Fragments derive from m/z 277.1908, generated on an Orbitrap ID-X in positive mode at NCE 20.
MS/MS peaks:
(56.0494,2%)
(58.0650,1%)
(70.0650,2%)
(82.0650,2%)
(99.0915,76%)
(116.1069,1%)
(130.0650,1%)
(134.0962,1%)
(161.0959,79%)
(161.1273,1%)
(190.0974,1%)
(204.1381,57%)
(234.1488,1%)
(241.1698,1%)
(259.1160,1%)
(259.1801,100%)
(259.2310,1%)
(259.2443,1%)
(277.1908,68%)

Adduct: [M+H]+
Composition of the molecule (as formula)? C16H24N2O2
Compound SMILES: CC(C)(C)c1ccc(C(=O)N2CCNCC(O)C2)cc1
